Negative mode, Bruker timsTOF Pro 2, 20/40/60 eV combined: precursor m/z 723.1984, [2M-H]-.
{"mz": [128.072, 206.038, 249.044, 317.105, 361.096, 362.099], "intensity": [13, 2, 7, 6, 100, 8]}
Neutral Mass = 362.1033
Formula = C18H19ClN2O4
Precursor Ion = C36H37Cl2N4O8-
Smiles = CC1(C(=O)O)CCN(C(=O)CCc2ncc(-c3ccc(Cl)cc3)o2)C1
